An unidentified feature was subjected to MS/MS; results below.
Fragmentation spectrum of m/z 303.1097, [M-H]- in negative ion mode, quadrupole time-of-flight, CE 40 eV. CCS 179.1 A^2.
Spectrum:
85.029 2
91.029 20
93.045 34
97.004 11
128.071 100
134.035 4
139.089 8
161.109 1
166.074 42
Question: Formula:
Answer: C14H16N4O4
Question: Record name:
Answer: 3-methyl-1-(2-{3-oxo-2H,3H-[1,2,4]triazolo[4,3-a]pyridin-2-yl}acetyl)pyrrolidine-3-carboxylic acid
Question: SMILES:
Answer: O=c1n(CC(=O)N2CCC(C)(C(=O)O)C2)nc2ccccn12
